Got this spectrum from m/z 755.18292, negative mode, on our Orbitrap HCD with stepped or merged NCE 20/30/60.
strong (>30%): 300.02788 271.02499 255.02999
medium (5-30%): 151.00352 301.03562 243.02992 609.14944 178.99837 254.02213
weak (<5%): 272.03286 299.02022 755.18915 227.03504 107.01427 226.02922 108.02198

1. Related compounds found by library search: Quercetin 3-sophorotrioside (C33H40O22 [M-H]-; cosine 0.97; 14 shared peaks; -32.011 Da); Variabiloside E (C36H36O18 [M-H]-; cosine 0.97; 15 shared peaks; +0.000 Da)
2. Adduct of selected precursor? [M-H]-
3. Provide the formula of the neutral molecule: C36H36O18
4. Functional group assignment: ester; phenol; alcohol; glycoside; benzene ring
5. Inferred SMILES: CC1OC(Oc2c(-c3ccc(O)c(O)c3)oc3cc(O)cc(O)c3c2=O)C(OC2OC(COC(=O)C=Cc3ccc(O)cc3)C(O)C(O)C2O)C(O)C1O
6. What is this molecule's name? Quercetin 3-O-[2''-O-(6'''-O-p-coumaroyl)-b-D-glucopyranosyl]-a-L-rhamnopyranoside
7. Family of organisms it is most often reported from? Ginkgoaceae
